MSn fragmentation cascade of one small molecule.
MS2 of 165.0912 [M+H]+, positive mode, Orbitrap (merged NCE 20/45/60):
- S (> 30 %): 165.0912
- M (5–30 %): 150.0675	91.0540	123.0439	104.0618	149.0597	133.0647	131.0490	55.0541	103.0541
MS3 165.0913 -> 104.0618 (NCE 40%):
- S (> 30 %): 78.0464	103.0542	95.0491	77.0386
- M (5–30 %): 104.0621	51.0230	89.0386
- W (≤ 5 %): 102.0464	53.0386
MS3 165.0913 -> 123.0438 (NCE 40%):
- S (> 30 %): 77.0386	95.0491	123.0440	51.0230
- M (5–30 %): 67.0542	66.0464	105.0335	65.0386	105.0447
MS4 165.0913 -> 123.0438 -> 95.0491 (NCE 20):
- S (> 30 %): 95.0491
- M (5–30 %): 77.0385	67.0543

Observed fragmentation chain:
C10H13O2+ -(C2H5O2)-> C8H8+
C10H13O2+ -(C3H6)-> C7H7O2+ -(CO)-> C6H7O+
1. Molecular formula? C10H12O2
2. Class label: Tropolones
3. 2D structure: c1ccc(O)c(=O)cc1C(C)C
4. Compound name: hinokitiol
